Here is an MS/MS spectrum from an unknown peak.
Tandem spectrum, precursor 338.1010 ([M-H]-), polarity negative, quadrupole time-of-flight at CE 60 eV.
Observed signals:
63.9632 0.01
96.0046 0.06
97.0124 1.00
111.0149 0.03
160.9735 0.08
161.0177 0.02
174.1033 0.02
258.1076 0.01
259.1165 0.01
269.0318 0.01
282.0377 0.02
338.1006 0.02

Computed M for [M-H]-: 338.1010 + 1.0073 = 339.1083
Considering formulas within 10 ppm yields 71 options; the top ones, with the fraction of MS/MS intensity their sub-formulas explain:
C15H21N3O2S2 +2.2 ppm, 100%
C13H26NO3PS2 -2.6 ppm, 98%
C14H23ClFNO3S +3.4 ppm, 100%
C13H23FNO4PS +3.9 ppm, 99%
Rather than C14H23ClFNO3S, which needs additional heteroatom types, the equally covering C15H21N3O2S2 is selected (+2.2 ppm, RDBE 7).
Assigned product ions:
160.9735 C5H5O2S2-, loss of C10H15N3
97.0124 C5H5S-, loss of C10H15N3O2S
96.0046 C5H4S-, loss of C10H16N3O2S
Annotation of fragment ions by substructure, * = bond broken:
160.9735 *S(=O)(=O)c1cc(C)cs1
97.0124 *c1cc(C)cs1
96.0046 *c1cc(C)cs1
These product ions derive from s1cc(C)cc1S(=O)(=O)Nc1cc(C2CCCCC2)nn1C, molecular formula C15H21N3O2S2.
